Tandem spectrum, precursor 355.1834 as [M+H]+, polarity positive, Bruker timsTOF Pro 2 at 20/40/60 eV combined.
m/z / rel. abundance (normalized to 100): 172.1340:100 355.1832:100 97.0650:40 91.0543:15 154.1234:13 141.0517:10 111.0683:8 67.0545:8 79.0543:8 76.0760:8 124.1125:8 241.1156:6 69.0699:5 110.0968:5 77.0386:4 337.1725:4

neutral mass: 354.1755
precursor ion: C18H25F2N2O3+
fragments: 172.1340 C9H18NO2+, 154.1234 C9H16NO+, 141.0517 C8H7F2+, 97.0650 C6H9O+, 91.0543 C7H7+
diagnostic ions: 91.0543 = benzyl/tropylium
formula: C18H24F2N2O3
rdbe: 7
groups: urea, benzene ring, morpholine
smiles: CC1CN(C(=O)NC(c2ccccc2)C(F)F)CC2(CCOCC2)O1
